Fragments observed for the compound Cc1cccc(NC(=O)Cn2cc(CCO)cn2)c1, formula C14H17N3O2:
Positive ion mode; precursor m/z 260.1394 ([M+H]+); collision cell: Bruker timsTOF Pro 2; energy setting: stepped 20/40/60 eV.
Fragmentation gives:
{mass:125.072 | I:100 | id:C6H9N2O+ / mass:260.140 | I:42 | id:C14H18N3O2+ / mass:120.081 | I:17 | id:C8H10N+ / mass:80.050 | I:14 | id:C5H6N+ / mass:94.053 | I:10 | id:C5H6N2+ / mass:107.061 | I:10 | id:C6H7N2+ / mass:93.045 | I:8 | id:C5H5N2+ / mass:242.129 | I:7 | id:C14H16N3O+ / mass:95.060 | I:6 | id:C5H7N2+ / mass:91.055 | I:4 | id:C7H7+ / mass:77.039 | I:3 | id:C6H5+ / mass:78.034 | I:3 | id:C5H4N+ / mass:113.071 | I:3 | id:C5H9N2O+ / mass:92.037 | I:2 | id:C5H4N2+}
